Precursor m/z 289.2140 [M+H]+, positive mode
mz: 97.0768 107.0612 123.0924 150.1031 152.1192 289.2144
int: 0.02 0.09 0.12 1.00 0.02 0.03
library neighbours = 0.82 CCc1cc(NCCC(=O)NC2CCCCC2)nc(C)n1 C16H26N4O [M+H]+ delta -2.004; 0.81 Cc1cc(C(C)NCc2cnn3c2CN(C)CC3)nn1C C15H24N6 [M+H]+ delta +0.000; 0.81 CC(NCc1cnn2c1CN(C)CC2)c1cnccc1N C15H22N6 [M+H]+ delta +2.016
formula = C15H24N6
rdbe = 7
smiles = CCn1ccnc1C(C)NCc1cnn2c1CN(C)CC2
name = [1-(1-ethyl-1H-imidazol-2-yl)ethyl]({5-methyl-4H,5H,6H,7H-pyrazolo[1,5-a]pyrazin-3-yl}methyl)amine
instrument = Bruker timsTOF Pro 2
collision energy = 20 eV
ccs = 162.2
